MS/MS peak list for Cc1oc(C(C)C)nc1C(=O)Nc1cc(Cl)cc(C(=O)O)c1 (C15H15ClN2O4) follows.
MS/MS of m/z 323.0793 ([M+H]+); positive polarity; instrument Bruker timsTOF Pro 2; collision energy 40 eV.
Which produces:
x = 152.071 rel_int = 100.0
x = 82.066 rel_int = 51.0
x = 124.076 rel_int = 28.6
x = 110.024 rel_int = 21.9
x = 110.060 rel_int = 19.0
x = 126.011 rel_int = 10.9
x = 154.006 rel_int = 8.1
x = 96.081 rel_int = 7.0
x = 68.014 rel_int = 4.4
x = 170.082 rel_int = 3.1
x = 85.029 rel_int = 2.1
